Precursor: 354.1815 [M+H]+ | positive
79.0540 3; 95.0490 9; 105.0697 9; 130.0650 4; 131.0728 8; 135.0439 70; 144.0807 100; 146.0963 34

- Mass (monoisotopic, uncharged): 353.1739
- Formulas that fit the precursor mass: C20H23N3O3 (+0.8 ppm), C18H25F2N3S (+1.4 ppm), C10H24FN9O2S (-4.4 ppm), C15H32ClN3S2 (+4.5 ppm); 23 CHNOPSFCl formulas within 5 ppm
- what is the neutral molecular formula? C20H23N3O3
- Peak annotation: 146.0963 C10H12N+, 144.0807 C10H10N+, 135.0439 C8H7O2+, 131.0728 C9H9N+, 130.0650 C9H8N+, 105.0697 C8H9+, 95.0490 C6H7O+
- Connectivity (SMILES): c1cccc(C(=O)NCC(=O)NC2CN(C)Cc3ccccc32)c1OC
- Which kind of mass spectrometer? Orbitrap ID-X
- Energy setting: NCE 60
